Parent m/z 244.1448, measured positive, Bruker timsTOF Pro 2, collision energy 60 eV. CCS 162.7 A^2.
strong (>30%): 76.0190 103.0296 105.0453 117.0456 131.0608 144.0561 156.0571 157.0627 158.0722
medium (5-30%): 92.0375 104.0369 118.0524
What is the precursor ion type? [M+H]+. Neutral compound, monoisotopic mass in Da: 243.1372. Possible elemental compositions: C14H17N3O (+1.5 ppm), C11H18FN3O2 (-3.2 ppm), C9H17F4N3 (+6.8 ppm), C7H14FN9 (+7.8 ppm); 8 CHNOPSFCl formulas within 10 ppm. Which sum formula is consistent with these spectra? C14H17N3O. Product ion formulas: 156.0571 C9H6N3+, 144.0561 C8H6N3+, 103.0296 C6H3N2+. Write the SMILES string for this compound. CC1(C)C(Nc2ccc(C#N)nc2)C2CCOC21. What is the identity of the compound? 5-({7,7-dimethyl-2-oxabicyclo[3.2.0]heptan-6-yl}amino)pyridine-2-carbonitrile.
